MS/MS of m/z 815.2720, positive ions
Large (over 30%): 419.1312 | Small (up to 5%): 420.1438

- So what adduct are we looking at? [2M+Na]+
- What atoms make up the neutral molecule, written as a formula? C18H19F3N4O3
- MS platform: Bruker timsTOF Pro 2
- Which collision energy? stepped 20/40/60 eV
- Collision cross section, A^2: 265.7
